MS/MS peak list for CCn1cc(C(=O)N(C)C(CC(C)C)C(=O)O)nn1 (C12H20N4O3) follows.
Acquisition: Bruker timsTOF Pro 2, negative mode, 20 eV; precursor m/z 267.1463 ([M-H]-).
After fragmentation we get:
<pre>
(168.103,100)
(195.151,95)
(267.147,63)
(144.103,33)
(167.119,24)
(249.135,8)
(125.072,5)
(123.056,2)
</pre>
